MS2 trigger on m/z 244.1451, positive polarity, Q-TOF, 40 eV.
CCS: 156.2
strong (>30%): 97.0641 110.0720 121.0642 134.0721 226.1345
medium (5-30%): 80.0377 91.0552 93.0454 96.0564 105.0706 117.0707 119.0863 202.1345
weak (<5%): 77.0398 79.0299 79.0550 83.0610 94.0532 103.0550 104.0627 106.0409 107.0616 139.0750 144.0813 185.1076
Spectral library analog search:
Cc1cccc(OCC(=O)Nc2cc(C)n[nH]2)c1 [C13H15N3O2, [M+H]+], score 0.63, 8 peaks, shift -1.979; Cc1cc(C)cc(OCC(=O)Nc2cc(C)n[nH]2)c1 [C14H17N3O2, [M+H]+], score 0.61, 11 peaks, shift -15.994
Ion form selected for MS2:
[M+H]+
Molecule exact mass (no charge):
243.1372
Formula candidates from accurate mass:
C6H19ClFN7 (+1.5 ppm), C14H17N3O (+2.7 ppm), C12H22NO2P (-4.1 ppm), C8H19F2N3O3 (-6.7 ppm); 8 CHNOPSFCl formulas within 10 ppm
What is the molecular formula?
C14H17N3O
What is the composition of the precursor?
C14H18N3O+
List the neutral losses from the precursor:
H2O (water) to 226.1345, C2H2O (ketene) to 202.1345
Give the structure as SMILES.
CC(=O)Nc1cc(CCc2ccccc2C)n[nH]1
Title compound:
N-{3-[2-(2-methylphenyl)ethyl]-1H-pyrazol-5-yl}acetamide
